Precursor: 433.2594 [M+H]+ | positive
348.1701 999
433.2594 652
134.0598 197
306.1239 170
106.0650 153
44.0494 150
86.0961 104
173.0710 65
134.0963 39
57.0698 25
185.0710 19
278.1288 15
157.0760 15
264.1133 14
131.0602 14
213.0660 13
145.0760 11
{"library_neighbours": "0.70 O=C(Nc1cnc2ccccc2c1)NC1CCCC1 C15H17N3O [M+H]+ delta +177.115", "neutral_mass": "432.2525", "candidate_formulas": "C26H32N4O2 (-0.9 ppm), C19H38F2O8 (-3.1 ppm), C14H35F2N8O3P (-3.8 ppm); 41 CHNOPSFCl formulas within 5 ppm", "formula": "C26H32N4O2", "diagnostic_ions": "57.0698 = butyl cation", "smiles": "CCCCN1CC(c2nc3ccccc3n2CC(=O)N(c2ccccc2)C(C)C)CC1=O", "instrument": "Orbitrap ID-X, MSn scans merged into one pseudo-MS2", "collision_energy": "NCE 20/30/40/45/60 merged"}
